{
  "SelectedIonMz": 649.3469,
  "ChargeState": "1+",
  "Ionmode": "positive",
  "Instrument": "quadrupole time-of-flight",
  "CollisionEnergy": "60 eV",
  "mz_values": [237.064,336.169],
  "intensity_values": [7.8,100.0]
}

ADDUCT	[2M+Na]+
FORMULA	C18H23N3O2
GROUPS	urea, benzene ring
SMILES	O=C(NCCc1coc(-c2ccccc2)n1)N1CCCCCC1
